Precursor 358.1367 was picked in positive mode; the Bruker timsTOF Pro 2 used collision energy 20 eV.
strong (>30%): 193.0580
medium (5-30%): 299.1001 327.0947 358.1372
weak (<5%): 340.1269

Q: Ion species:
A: [M+H]+
Q: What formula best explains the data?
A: C19H17F2N3O2
Q: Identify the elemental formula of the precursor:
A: C19H18F2N3O2+
Q: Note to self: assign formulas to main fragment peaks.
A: 327.0947 C18H13F2N2O2+; 299.1001 C17H13F2N2O+; 193.0580 C10H7F2N2+
Q: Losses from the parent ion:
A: CH5N (methylamine) to 327.0947
Q: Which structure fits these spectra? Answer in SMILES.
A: CNC(=O)Cc1cccc(OCc2ccn(-c3ccc(F)cc3F)n2)c1
Q: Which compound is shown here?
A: 2-(3-{[1-(2,4-difluorophenyl)-1H-pyrazol-3-yl]methoxy}phenyl)-N-methylacetamide
